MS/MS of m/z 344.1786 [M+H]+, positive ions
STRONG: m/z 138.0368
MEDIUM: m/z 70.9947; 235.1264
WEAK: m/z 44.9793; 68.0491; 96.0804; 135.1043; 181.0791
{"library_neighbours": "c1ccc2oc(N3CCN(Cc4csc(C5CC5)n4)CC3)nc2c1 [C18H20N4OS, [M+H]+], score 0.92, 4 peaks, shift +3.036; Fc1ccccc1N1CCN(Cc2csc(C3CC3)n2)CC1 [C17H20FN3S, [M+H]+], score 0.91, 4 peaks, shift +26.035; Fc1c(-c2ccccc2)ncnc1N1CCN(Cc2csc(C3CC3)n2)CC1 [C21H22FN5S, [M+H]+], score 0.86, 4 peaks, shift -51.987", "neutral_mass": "343.1718", "formula": "C19H25N3OS", "rdbe": "9", "smiles": "Cc1cccc(OCC2CCCN(Cc3csc(C4CC4)n3)C2)n1", "instrument": "Orbitrap ID-X", "collision_energy": "NCE 60"}
